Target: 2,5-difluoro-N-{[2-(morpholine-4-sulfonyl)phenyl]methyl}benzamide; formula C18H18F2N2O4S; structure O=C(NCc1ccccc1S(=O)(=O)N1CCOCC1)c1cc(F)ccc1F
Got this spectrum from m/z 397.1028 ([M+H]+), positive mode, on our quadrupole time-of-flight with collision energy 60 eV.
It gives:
88.0758,3
91.0547,4
109.0112,2
113.0201,36
141.0151,100
